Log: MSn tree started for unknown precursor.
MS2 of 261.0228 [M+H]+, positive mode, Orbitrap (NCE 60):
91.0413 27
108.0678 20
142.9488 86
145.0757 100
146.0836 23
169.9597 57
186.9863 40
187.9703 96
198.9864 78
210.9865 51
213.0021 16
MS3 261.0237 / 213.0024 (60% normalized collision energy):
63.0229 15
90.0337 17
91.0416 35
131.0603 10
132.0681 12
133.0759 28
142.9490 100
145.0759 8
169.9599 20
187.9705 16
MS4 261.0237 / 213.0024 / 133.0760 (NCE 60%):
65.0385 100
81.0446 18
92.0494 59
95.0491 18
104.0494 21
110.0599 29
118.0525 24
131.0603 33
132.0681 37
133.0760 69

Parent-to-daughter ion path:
C9H14BrN2O2+, minus CH4O2 gives C8H10BrN2+, minus BrH gives C8H9N2+
formula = C9H13BrN2O2
smiles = Cc1nc(NC(CO)CO)ccc1Br
